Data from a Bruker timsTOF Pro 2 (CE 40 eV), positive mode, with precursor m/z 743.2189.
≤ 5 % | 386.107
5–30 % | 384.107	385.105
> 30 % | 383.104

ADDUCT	[2M+Na]+
FORMULA	C18H20N2O4S
